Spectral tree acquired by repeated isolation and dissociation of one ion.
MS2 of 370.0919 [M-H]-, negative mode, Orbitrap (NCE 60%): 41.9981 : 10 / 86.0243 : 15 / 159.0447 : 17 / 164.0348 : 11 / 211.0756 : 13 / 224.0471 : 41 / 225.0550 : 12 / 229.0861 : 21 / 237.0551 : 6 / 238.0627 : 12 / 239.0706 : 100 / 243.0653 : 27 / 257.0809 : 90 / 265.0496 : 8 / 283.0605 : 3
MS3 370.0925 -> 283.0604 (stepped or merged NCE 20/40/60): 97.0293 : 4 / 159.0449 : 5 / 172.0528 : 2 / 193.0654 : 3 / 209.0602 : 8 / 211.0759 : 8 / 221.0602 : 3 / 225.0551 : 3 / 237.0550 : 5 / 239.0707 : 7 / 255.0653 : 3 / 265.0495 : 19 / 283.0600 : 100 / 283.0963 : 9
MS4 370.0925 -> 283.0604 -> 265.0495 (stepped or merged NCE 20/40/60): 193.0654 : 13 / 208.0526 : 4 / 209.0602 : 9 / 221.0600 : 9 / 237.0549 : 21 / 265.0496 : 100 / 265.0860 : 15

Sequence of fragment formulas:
C19H16NO7- -(C3H5NO2)-> C16H11O5- -(H2O)-> C16H9O4-
Formula: C19H17NO7
Class: Phenylpropanoids and polyketides > Tetracyclines
Smiles: NC(=O)C1=C(O)C2(O)C(=O)C3=C(O)c4c(O)cccc4CC3CC2CC1=O
Name: Incyclinide
